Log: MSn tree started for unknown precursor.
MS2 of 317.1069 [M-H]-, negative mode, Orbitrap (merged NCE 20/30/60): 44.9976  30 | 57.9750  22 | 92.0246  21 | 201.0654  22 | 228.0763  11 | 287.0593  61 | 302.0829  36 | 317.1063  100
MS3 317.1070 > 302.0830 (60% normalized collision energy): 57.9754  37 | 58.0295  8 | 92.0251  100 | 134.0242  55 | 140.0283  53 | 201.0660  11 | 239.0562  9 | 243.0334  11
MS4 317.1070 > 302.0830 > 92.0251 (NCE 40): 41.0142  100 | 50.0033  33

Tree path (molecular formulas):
C15H17N4O2S- -(CH3)-> C14H14N4O2S-
Which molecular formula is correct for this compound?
C15H18N4O2S
Proposed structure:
COc1ccc(NC(C)=O)cc1Nc1nc(SC)ncc1C
